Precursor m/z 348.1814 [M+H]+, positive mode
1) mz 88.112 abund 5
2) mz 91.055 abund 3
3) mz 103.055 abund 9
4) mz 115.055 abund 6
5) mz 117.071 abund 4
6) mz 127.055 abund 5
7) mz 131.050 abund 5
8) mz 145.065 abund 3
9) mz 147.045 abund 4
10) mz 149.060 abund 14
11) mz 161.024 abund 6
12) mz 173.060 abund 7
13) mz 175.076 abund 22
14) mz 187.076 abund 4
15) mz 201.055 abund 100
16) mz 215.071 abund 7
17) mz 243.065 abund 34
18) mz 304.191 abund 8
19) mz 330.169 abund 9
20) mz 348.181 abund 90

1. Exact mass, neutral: 347.1733
2. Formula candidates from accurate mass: C12H23ClFN9 (-2.2 ppm), C19H25NO5 (+2.5 ppm), C14H26ClF4N3 (-2.9 ppm); 39 CHNOPSFCl formulas within 10 ppm
3. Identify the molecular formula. C19H25NO5
4. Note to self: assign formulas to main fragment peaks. 330.169 C19H24NO4+, 304.191 C18H26NO3+, 243.065 C14H11O4+, 215.071 C13H11O3+, 201.055 C12H9O3+, 175.076 C11H11O2+, 149.060 C9H9O2+, 103.055 C8H7+
5. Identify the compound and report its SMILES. CC(C)(C)CN1C(=O)CCC(C(=O)O)C1c1cccc2c1OCCO2
6. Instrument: Bruker timsTOF Pro 2
7. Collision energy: 20/40/60 eV combined
8. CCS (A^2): 179.4
